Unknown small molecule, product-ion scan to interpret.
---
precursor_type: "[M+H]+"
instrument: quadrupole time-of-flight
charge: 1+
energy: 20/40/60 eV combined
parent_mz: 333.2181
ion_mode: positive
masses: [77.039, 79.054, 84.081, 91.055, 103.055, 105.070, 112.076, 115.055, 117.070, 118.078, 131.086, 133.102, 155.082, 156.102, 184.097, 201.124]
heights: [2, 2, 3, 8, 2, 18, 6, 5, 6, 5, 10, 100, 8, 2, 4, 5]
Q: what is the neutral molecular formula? C19H28N2O3. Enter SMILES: O=C(OCC)N1CCC(C(=O)NC(C)c2cc(C)ccc2C)CC1.
